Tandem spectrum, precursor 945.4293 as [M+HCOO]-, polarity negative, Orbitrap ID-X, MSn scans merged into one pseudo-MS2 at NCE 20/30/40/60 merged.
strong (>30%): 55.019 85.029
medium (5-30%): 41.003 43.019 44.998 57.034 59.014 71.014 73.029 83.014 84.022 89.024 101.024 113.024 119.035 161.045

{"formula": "C44H68O19", "diagnostic_ions": "113.024 = hexuronic-acid or hexose ring fragment, 59.014 = acetate or sugar cross-ring ion", "class": "Steroid lactones", "np_class": "Terpenoids; Steroids; Cardenolides", "groups": "ester, lactone, alcohol, methoxy, glycoside, steroid-type tetracycle", "name": "challenge-055", "smiles": "COC1CC(OC2CCC3(C)C(CCC4C3CCC3(C)C(C5=CC(=O)OC5)C(OC(C)=O)CC43O)C2)OC(C)C1OC1OC(COC2OC(CO)C(O)C(O)C2O)C(O)C(O)C1O", "main_genus": "Nerium"}
